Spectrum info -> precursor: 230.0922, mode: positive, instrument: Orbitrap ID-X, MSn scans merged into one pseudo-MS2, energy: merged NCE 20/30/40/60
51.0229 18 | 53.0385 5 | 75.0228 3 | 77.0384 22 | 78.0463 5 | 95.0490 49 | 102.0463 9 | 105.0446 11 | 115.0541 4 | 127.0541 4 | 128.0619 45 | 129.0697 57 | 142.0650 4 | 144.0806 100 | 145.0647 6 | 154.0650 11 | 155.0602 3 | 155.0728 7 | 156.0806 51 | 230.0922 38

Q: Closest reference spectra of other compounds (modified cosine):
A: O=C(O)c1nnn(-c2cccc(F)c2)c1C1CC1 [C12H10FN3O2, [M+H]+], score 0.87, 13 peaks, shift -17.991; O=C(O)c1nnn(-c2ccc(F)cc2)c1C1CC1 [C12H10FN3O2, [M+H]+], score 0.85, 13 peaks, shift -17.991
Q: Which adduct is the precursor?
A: [M+H]+
Q: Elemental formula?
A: C12H11N3O2
Q: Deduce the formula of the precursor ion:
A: C12H12N3O2+
Q: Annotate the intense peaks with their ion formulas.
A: 155.0602 C10H7N2+, 78.0463 C6H6+, 77.0384 C6H5+
Q: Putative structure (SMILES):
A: O=C(O)c1nnn(-c2ccccc2)c1C1CC1
